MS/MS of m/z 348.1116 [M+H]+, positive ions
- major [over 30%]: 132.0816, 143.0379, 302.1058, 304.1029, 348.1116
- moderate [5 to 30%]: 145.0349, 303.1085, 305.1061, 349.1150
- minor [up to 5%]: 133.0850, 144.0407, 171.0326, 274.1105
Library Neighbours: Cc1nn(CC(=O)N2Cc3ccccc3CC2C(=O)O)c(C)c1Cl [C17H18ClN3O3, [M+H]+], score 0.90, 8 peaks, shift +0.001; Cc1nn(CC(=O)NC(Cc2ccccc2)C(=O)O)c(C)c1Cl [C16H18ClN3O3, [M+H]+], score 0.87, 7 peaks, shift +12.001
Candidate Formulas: C17H18ClN3O3 (+1.9 ppm), C11H22FNO8S (-2.0 ppm), C10H15ClFN9O2 (+6.3 ppm), C12H24ClF2N3S2 (-7.2 ppm), C11H16F2N7O2P (-8.0 ppm); 83 CHNOPSFCl formulas within 10 ppm
Formula: C17H18ClN3O3
Fragments: 302.1058 C16H17ClN3O+, 274.1105 C15H17ClN3+, 171.0326 C7H8ClN2O+, 143.0379 C6H8ClN2+, 132.0816 C9H10N+
Rdbe: 10
Smiles: Cc1nn(CC(=O)N2CCc3ccccc3C2C(=O)O)c(C)c1Cl
Instrument: Bruker timsTOF Pro 2
Collision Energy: 20 eV
Ccs: 181.2
